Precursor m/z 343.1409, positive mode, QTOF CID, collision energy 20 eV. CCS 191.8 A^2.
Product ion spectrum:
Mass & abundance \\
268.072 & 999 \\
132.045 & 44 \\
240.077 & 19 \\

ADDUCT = [M+H]+
FORMULA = C17H18N4O4
GROUPS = amide; alcohol; aniline nitrogen; benzene ring; furan
NAME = 4-({[3-(furan-3-yl)-1,2,4-oxadiazol-5-yl]methyl}amino)-N-(3-hydroxypropyl)benzamide
SMILES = O=C(NCCCO)c1ccc(NCc2nc(-c3ccoc3)no2)cc1
